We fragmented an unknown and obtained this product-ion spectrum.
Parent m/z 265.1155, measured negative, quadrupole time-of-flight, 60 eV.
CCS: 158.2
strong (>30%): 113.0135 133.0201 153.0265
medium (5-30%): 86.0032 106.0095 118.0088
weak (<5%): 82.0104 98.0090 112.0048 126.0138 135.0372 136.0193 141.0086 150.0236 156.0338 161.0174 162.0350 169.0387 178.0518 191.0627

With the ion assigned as [M-H]-, the free molecule has mass 265.1155 + 1.0073 = 266.1228.
Candidate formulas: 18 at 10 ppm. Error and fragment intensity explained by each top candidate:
C14H16F2N2O -1.1 ppm, 93%
C9H22N4OS2 -2.7 ppm, 61%
C17H15FN2 +3.2 ppm, 63%
C9H14N8O2 -4.5 ppm, 61%
C12H18N4OS +9.9 ppm, 92%
Formula C14H16F2N2O matches the most product ion signal (-1.1 ppm, 7 rings plus double bonds).
Identify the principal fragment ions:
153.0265 C7H3F2N2-, loss of C7H12O
133.0201 C7H2FN2-, loss of C7H13FO
118.0088 C7HFN-, loss of C7H14FNO
113.0135 C7HN2-, loss of C7H14F2O
106.0095 C6HFN-, loss of C8H14FNO
Substructures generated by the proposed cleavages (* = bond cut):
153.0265 *Nc1c(F)cc(C#N)cc1F
Answer: 3,5-difluoro-4-{[2-(hydroxymethyl)-2-methylcyclopentyl]amino}benzonitrile; C14H16F2N2O; OCC1(C)CCCC1Nc1c(F)cc(C#N)cc1F
Note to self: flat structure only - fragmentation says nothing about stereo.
